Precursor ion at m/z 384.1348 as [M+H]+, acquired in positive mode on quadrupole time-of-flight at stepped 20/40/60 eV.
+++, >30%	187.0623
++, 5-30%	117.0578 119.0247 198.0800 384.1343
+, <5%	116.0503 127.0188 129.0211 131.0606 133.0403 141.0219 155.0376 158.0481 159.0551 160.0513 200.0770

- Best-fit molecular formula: C18H18ClN7O
- Structure, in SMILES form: O=C(Nc1ccc(-n2cccn2)nc1)N1CCN(c2ccncc2Cl)CC1
